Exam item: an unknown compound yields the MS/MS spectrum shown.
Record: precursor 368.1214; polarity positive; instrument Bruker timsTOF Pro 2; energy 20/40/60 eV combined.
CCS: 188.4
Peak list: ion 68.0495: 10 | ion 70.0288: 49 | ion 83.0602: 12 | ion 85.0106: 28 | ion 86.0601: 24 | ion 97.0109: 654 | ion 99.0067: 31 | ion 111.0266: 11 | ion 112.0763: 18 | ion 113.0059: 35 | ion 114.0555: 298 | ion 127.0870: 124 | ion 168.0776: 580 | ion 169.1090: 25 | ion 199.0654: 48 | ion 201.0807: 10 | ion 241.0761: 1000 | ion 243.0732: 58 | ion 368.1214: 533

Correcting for [M+H]+, the parent compound comes out at 368.1214 - 1.0073 = 367.1141 Da.
formula_candidates=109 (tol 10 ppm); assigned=C15H21N5O2S2; error=+1.2 ppm; rdbe=8
Sub-formulas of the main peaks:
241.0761 C9H13N4O2S+, loss of C6H9NS
199.0654 C7H11N4OS+, loss of C8H11NOS
97.0109 C5H5S+, loss of C10H17N5O2S
70.0288 C3H4NO+, loss of C12H18N4OS2
Annotation: c1(SCC(=O)N(C)Cc2ccsc2)nnc(N2CCOCC2)n1C, C15H21N5O2S2
